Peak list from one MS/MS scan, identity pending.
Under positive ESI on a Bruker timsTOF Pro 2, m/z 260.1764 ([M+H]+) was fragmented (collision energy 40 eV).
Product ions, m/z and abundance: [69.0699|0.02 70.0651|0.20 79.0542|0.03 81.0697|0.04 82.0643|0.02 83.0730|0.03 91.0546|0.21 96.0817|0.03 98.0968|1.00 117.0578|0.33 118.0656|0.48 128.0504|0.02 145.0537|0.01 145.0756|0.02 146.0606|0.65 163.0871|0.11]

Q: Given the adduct [M+H]+, what is the neutral mass? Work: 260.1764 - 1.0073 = 259.1691 Da.
6 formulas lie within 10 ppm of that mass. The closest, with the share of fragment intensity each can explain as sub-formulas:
C12H22FN3O2 -1.9 ppm, 40%
C15H21N3O +2.6 ppm, 95%
C8H18FN9 +8.5 ppm, 56%
In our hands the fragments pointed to C15H21N3O: +2.6 ppm, RDBE 7.
Key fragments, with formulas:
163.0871 C9H11N2O+, loss of C6H11N
146.0606 C9H8NO+, loss of C6H14N2
118.0656 C8H8N+, loss of C7H14N2O
117.0578 C8H7N+, loss of C7H15N2O
98.0968 C6H12N+, loss of C9H10N2O
81.0697 C6H9+, loss of C9H13N3O
70.0651 C4H8N+, loss of C11H14N2O
The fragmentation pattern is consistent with c1cnc(C2CC2)c(C(=O)NC2CCCNC2C)c1, formula C15H21N3O.
